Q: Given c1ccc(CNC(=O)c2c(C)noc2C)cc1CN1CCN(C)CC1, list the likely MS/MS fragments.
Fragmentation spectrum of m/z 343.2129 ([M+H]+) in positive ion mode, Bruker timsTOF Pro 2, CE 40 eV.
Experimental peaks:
200.1076;1.00 | 124.0397;0.61 | 146.0607;0.20 | 82.0292;0.13 | 99.0923;0.11 | 105.0702;0.10 | 243.1138;0.10 | 131.0861;0.05 | 91.0547;0.05 | 157.0890;0.04 | 158.0965;0.04 | 214.0869;0.03 | 120.0812;0.03 | 343.2143;0.02 | 143.0733;0.02
